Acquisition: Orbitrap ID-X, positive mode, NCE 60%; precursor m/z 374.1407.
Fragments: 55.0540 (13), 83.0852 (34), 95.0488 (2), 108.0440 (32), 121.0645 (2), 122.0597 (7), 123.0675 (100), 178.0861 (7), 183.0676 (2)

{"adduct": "[M+H]+", "neutral_mass": "373.1348", "formula": "C20H23NO4S", "rdbe": "10", "groups": "amide; methoxy; sulfonamide; benzene ring", "name": "N-(cyclohexylcarbonyl)-N-(4-methoxyphenyl)benzenesulfonamide", "smiles": "COc1ccc(N(C(=O)C2CCCCC2)S(=O)(=O)c2ccccc2)cc1"}
